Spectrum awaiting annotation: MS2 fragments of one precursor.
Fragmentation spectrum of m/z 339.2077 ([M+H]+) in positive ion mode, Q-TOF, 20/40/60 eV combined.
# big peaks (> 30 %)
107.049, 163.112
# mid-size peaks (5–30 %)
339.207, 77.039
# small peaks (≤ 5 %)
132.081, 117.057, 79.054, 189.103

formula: C21H26N2O2
groups: amide; benzene ring; pyridine
smiles: CC(C)COc1ccc(CNC(=O)C2CCCc3cccnc32)cc1
name: N-{[4-(2-methylpropoxy)phenyl]methyl}-5,6,7,8-tetrahydroquinoline-8-carboxamide
